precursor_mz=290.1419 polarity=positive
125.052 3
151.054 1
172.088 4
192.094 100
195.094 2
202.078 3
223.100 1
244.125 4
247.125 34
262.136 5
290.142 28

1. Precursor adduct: [M+H]+
2. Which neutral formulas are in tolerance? C14H16FN5O (+2.5 ppm), C12H21FN3O2P (-3.2 ppm), C13H21ClFN3O (-3.8 ppm), C8H18F3N5O3 (-5.4 ppm), C13H20FNO5 (+7.2 ppm); 20 CHNOPSFCl formulas within 10 ppm
3. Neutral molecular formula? C14H16FN5O
4. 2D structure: CC(C)C(=O)Nc1cc(-n2nnnc2C2CC2)ccc1F
5. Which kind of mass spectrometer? Bruker timsTOF Pro 2
6. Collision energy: 20 eV
7. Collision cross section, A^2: 169.8
